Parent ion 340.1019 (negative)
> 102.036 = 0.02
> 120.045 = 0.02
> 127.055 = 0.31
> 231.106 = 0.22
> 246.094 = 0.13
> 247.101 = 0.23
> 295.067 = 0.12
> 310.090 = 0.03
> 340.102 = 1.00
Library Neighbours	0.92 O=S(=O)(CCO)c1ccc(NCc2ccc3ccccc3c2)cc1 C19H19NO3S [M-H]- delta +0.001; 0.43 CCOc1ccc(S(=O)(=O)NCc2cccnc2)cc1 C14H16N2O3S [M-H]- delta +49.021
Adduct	[M-H]-
Candidate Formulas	C19H19NO3S (+1.8 ppm), C11H20F5NO3S (+2.3 ppm), C9H17F6N5S (-5.0 ppm), C11H18ClF2N5O3 (+7.5 ppm); 69 CHNOPSFCl formulas within 10 ppm
Formula	C19H19NO3S
Fragments	295.067 C17H13NO2S-, 127.055 C10H7-
Smiles	O=S(=O)(CCO)c1ccc(NCc2cccc3ccccc23)cc1
Instrument	Bruker timsTOF Pro 2
Collision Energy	stepped 20/40/60 eV
Ccs	185.8
